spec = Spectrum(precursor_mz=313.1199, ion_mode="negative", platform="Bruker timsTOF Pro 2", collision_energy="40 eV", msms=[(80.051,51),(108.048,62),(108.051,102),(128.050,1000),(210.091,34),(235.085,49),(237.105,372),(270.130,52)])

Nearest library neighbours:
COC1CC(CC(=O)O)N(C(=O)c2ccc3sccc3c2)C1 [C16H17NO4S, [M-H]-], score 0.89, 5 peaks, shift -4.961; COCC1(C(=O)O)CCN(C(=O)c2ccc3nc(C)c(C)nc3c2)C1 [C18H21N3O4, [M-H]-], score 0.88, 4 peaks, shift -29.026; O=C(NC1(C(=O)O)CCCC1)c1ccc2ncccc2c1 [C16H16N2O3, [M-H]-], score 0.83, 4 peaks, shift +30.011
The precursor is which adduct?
[M-H]-
Determine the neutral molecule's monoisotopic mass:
314.1267
Possible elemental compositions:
C8H20FN6O4P (+1.3 ppm), C17H18N2O4 (+1.7 ppm), C17H18F4O (-7.0 ppm), C16H21F2O2P (+7.8 ppm); 48 CHNOPSFCl formulas within 10 ppm
What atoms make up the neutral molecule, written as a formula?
C17H18N2O4
Main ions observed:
237.105 C15H13N2O-, 210.091 C14H12NO-, 128.050 C9H6N-, 80.051 C5H6N-
Which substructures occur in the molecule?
carboxylic acid, amide, methoxy, benzene ring, pyridine, pyrrolidine
Predicted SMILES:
COCC1(C(=O)O)CCN(C(=O)c2ccc3cccnc3c2)C1
